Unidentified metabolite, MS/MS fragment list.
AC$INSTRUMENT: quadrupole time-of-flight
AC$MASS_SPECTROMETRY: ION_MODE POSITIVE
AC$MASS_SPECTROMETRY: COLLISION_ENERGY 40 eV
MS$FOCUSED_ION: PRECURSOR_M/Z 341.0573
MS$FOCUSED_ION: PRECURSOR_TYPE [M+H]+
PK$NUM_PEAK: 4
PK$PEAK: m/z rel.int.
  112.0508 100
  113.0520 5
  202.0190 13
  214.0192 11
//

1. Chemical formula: C14H14Cl2N4O2
2. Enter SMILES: Cn1cnn(CC(=O)N2CCc3c(Cl)cc(Cl)cc3C2)c1=O
